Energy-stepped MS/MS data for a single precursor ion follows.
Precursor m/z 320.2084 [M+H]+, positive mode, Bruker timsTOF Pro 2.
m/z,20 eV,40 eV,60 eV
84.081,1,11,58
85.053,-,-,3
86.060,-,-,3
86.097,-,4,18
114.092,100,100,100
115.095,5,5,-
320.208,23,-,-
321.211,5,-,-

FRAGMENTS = 114.092 C6H12NO+, 86.097 C5H12N+, 84.081 C5H10N+
FORMULA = C16H25N5O2
SMILES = CCN1CCOCC1C(=O)N1CCN(c2nccnc2C)CC1
